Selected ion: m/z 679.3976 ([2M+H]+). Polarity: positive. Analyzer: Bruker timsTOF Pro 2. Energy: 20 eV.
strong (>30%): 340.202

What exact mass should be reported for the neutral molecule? 339.1947. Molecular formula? C20H25N3O2. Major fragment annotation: 340.202 C20H26N3O2+. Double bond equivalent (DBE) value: 10.
